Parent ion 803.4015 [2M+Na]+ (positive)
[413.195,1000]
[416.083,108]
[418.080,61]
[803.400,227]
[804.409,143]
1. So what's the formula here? C23H26N4O2
2. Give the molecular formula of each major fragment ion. 413.195 C23H26N4NaO2+
3. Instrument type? Bruker timsTOF Pro 2
4. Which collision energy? 20 eV
5. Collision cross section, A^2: 285.7
